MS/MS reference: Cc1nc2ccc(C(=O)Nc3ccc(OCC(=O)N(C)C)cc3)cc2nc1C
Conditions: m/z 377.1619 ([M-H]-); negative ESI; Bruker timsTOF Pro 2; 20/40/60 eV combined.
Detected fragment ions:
{"masses": [291.1022,134.0251,377.1624,106.0301,78.0361],
 "heights": [100,56,9,7,5]}
